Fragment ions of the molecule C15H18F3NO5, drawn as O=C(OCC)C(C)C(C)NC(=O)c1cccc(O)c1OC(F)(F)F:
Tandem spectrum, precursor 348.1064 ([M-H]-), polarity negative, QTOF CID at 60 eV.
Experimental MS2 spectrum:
- HIGH: 84.9899 [CF3O-]
- MID: 91.0174 [C6H3O-]	90.0340 [C6H4N-]	109.0287 [C6H5O2-]	160.0392 [C7H5F3N-]	146.0244	108.0208 [C6H4O2-]
- LOW: 206.0823 [C11H12NO3-]	151.0258	93.0340 [C6H5O-]	134.0243 [C7H4NO2-]	128.0711 [C6H10NO2-]
CCS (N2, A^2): 195.9
